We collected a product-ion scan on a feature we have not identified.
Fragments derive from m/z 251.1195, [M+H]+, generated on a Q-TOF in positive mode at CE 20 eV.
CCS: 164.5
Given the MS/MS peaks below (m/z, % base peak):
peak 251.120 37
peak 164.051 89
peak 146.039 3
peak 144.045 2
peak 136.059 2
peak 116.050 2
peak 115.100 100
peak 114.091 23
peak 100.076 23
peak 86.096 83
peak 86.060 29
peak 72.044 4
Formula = C13H15FN2O2
Smiles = CCCNC(=O)C(C)Oc1ccc(C#N)c(F)c1
Name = 2-(4-cyano-3-fluorophenoxy)-N-propylpropanamide
